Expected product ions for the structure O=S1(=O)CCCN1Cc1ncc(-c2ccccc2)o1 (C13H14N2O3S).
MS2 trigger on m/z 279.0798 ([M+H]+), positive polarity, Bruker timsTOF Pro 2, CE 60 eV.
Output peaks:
tall (over 30%): 77.0386 [C6H5+] / 103.0546 / 105.0340 | short (up to 5%): 102.0465
